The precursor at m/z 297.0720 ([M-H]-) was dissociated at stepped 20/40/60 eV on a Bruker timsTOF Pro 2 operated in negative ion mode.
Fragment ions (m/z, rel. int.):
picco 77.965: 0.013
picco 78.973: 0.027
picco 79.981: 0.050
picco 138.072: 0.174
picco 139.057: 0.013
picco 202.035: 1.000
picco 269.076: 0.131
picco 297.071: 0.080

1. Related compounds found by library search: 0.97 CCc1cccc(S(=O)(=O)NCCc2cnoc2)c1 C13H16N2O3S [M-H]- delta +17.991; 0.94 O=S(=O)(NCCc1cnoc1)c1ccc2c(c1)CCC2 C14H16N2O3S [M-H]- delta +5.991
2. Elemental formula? C13H15FN2O3S
3. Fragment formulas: 269.076 C12H14FN2O2S-; 202.035 C8H9FNO2S-; 79.981 H2NO2S-
4. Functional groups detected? sulfonamide, benzene ring, aryl fluoride
5. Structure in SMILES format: Cc1cc(S(=O)(=O)NCCc2cnoc2)cc(C)c1F
